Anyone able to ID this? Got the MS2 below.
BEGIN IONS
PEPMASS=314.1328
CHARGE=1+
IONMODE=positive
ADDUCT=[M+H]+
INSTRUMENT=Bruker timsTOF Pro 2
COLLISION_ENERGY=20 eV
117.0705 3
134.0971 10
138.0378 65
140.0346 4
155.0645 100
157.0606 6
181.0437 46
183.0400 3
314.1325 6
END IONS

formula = C17H19N3OS
smiles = O=C(NCc1nc(C2CC2)cs1)NC1Cc2ccccc2C1
name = 3-[(4-cyclopropyl-1,3-thiazol-2-yl)methyl]-1-(2,3-dihydro-1H-inden-2-yl)urea
